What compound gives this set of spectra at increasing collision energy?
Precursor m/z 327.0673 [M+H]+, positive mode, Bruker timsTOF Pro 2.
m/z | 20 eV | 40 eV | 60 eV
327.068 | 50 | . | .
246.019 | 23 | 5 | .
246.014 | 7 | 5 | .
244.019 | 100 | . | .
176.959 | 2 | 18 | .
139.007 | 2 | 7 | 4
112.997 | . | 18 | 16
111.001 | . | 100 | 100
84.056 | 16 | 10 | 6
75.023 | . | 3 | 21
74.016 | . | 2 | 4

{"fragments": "244.019 C10H11ClNO2S+, 84.056 C3H6N3+, 75.023 C6H3+", "formula": "C13H15ClN4O2S", "smiles": "Cn1cnnc1C1CCCN1S(=O)(=O)c1ccc(Cl)cc1"}
